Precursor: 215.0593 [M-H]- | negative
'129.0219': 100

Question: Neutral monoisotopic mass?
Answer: 216.0666
Question: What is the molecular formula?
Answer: C9H13ClN2O2
Question: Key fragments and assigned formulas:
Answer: 129.0219 C5H6ClN2-
Question: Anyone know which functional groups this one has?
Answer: carboxylic acid; pyrazole; aryl chloride
Question: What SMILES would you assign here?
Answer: Cc1nn(CC(C)C(=O)O)c(C)c1Cl
Question: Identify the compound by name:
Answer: 3-(4-chloro-3,5-dimethyl-1H-pyrazol-1-yl)-2-methylpropanoic acid
Question: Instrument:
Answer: Orbitrap ID-X
Question: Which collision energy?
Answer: NCE 60%
